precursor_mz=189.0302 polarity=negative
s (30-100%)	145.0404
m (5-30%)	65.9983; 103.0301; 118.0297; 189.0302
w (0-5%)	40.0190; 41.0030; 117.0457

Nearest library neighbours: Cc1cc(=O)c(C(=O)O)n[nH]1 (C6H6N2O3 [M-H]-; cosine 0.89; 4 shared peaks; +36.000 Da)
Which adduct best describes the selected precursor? [M-H]-
Top-ranked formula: C9H6N2O3
Putative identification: 4-HYDROXY-1,6-NAPHTHYRIDINE-3-CARBOXYLIC ACID
Suggested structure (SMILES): O=C(O)c1c[nH]c2ccncc2c1=O
MS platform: Orbitrap ID-X, MSn scans merged into one pseudo-MS2
CE: NCE 20/30/40/60 merged
